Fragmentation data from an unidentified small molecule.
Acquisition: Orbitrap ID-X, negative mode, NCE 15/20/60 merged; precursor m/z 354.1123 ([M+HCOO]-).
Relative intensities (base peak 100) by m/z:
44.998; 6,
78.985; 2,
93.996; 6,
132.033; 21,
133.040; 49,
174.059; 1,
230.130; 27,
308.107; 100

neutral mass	309.1147
formula	C14H19N3O3S
smiles	CS(=O)(=O)N1CCC(CNc2nc3ccccc3o2)CC1
